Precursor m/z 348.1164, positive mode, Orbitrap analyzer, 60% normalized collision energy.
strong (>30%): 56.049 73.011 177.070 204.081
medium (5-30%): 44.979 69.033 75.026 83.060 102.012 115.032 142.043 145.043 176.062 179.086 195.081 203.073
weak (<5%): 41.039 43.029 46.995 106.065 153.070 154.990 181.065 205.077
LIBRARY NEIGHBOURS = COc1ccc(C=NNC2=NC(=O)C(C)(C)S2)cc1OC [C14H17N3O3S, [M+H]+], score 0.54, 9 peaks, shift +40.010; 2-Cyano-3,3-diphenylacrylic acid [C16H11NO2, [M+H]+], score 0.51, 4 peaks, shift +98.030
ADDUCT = [M+H]+
FORMULA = C20H17N3OS
FRAGMENTS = 204.081 C15H10N+; 177.070 C14H9+; 73.011 C3H5S+
SMILES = CCC1SC(NN=Cc2c3ccccc3cc3ccccc23)=NC1=O
